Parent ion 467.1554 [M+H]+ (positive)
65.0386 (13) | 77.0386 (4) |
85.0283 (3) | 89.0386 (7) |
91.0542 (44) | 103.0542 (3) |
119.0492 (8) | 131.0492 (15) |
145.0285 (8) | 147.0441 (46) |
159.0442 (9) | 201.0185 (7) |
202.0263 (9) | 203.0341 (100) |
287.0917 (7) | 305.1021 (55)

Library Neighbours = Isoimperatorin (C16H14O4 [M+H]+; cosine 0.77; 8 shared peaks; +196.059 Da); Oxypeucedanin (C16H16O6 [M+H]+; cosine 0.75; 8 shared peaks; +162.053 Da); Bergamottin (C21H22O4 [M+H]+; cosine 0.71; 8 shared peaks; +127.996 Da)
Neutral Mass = 466.1475
Candidate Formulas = C22H26O11 (+1.3 ppm), C16H27FN6O5S2 (+2.8 ppm), C11H28ClFN10O3S2 (+4.6 ppm); 164 CHNOPSFCl formulas within 5 ppm
Formula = C22H26O11
Fragments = 305.1021 C16H17O6+, 203.0341 C11H7O4+, 65.0386 C5H5+
Diagnostic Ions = 77.0386 = phenyl
Rdbe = 10
Class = Furanocoumarins
Smiles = CC(C)(OC1OC(CO)C(O)C(O)C1O)C(O)COc1c2ccoc2cc2oc(=O)ccc12
Reported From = Prangos pabularia
Instrument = Orbitrap ID-X, MSn scans merged into one pseudo-MS2
Collision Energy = NCE 20/40/45/60 merged
